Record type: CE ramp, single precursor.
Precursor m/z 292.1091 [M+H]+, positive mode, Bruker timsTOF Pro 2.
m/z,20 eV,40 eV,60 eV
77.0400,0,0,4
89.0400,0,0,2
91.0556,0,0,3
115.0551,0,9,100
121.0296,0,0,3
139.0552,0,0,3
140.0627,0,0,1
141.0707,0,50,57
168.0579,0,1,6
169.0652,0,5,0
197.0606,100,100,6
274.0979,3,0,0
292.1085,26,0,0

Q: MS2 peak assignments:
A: 197.0606 C13H9O2+, 141.0707 C11H9+
Q: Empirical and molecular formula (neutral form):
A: C17H13N3O2
Q: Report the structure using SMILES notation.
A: O=C(Nc1ncccn1)c1ccc(Oc2ccccc2)cc1
